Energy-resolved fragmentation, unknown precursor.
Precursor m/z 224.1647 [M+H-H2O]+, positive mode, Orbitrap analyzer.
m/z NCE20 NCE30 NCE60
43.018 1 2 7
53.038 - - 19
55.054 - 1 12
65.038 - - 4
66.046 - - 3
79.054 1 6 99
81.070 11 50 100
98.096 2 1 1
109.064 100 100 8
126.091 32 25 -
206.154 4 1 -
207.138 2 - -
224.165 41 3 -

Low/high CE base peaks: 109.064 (C7H9O+) / 81.070 (C6H9+).
{"fragments": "126.091 C7H12NO+, 109.064 C7H9O+, 81.070 C6H9+, 79.054 C6H7+, 55.054 C4H7+, 53.038 C4H5+", "formula": "C13H23NO3", "class": "Fatty Acyls / Fatty amides", "smiles": "CC=CC=C(C)C(=O)NC(CO)C(C)(O)CC"}
